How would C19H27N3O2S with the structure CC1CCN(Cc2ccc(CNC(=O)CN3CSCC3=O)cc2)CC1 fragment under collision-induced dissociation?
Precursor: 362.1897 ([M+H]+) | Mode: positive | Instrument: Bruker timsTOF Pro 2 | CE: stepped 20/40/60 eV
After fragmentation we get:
(88.0218, 41) C3H6NS+|(91.0543, 8) C7H7+|(116.0171, 46) C4H6NOS+|(119.0734, 9) C8H9N+|(120.0812, 8) C8H10N+|(132.0815, 12) C9H10N+|(144.0118, 19) C5H6NO2S+|(362.1906, 100) C19H28N3O2S+
